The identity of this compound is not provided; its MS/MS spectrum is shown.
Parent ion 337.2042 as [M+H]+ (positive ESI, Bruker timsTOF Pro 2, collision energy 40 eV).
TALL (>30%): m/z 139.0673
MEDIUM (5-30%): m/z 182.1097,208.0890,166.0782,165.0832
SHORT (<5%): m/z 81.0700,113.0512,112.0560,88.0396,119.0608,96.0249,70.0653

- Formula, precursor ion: C17H26FN4O2+
- Product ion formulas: 208.0890 C10H11FN3O+, 182.1097 C9H13FN3+, 166.0782 C8H9FN3+, 165.0832 C9H10FN2+, 139.0673 C7H8FN2+
- Composition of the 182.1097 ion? C9H13FN3+
- Which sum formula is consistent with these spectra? C17H25FN4O2
- Which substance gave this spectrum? 4-(3-fluoropyridin-2-yl)-N-(2-methoxycyclohexyl)piperazine-1-carboxamide
- Structure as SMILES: COC1CCCCC1NC(=O)N1CCN(c2ncccc2F)CC1
